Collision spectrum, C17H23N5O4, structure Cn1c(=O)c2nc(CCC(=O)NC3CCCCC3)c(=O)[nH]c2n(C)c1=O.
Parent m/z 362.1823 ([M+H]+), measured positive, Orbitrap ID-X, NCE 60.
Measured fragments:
5–30 %: 150.0661,81.0446,108.0556,136.0506,207.0877
> 30 %: 164.0454,235.0826,221.0670
